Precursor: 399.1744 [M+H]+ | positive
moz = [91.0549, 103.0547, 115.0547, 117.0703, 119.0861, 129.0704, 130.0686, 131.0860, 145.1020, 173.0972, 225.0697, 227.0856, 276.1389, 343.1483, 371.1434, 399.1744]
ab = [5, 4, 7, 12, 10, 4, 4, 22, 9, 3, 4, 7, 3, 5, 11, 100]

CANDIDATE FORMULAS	C17H29F3N2OS2 (-0.5 ppm), C22H26N2O3S (+1.8 ppm), C17H27ClN6OS (+3.9 ppm), C23H27O4P (+6.1 ppm), C11H26N8O6S (-6.2 ppm); 117 CHNOPSFCl formulas within 10 ppm
FORMULA	C22H26N2O3S
SMILES	c1ccc(C2(C(=O)N3CCc4c(cccc4S(=O)(=O)NC)C3)CCC2)c(C)c1
NAME	N-methyl-2-[1-(2-methylphenyl)cyclobutanecarbonyl]-1,2,3,4-tetrahydroisoquinoline-5-sulfonamide
INSTRUMENT	Bruker timsTOF Pro 2
COLLISION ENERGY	20/40/60 eV combined
CCS	189.8
